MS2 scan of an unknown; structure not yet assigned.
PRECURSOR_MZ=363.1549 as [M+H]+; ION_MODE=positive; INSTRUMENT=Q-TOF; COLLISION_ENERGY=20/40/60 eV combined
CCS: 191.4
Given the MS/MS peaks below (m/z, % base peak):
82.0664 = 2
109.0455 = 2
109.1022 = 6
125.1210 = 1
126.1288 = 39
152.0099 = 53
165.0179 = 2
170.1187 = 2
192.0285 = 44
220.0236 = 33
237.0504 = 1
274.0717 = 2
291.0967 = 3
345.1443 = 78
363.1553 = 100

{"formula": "C19H23FN2O2S", "smiles": "CC1(C)CN(C(=O)Cc2nc(-c3ccc(F)cc3)cs2)CC(C)(C)O1"}
